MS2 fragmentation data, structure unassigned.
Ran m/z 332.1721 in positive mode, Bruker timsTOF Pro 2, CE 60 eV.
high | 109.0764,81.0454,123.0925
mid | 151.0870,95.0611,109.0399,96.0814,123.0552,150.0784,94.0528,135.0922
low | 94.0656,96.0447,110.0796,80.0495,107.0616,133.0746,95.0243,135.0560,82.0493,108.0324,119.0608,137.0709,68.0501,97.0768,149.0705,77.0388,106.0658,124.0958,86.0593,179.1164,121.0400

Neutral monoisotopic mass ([M+H]+): 332.1721 - 1.0073 = 331.1648 Da
10 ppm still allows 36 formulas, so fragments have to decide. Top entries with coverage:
C16H21N5O3 +1.2 ppm, 97%
C14H23F2N5S +1.8 ppm, 97%
C11H19F2N9O -9.8 ppm, 98%
Both C16H21N5O3 and C11H19F2N9O annotate the same product ions, yet the formula is C16H21N5O3 (+1.2 ppm, RDBE 9).
Can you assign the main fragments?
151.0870 C8H11N2O+, loss of C8H11N3O2
123.0925 C7H11N2+, loss of C9H11N3O3
123.0552 C6H7N2O+, loss of C10H15N3O2
109.0764 C6H9N2+, loss of C10H13N3O3
109.0399 C5H5N2O+, loss of C11H17N3O2
95.0611 C5H7N2+, loss of C11H15N3O3
81.0454 C4H5N2+, loss of C12H17N3O3
Bond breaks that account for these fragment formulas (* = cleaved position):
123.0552 *OC(*)c1cnn(CC)c1
109.0764 *C(*)c1cnn(CC)c1
109.0399 *c1cc(C)nc(O)n1
95.0611 *c1cnn(CC)c1
The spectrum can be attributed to N-[(2R,3S)-2-(1-ethyl-1H-pyrazol-4-yl)oxan-3-yl]-2-hydroxy-6-methylpyrimidine-4-carboxamide, C16H21N5O3, CCn1cc(C2OCCCC2NC(=O)c2cc(C)nc(O)n2)cn1.
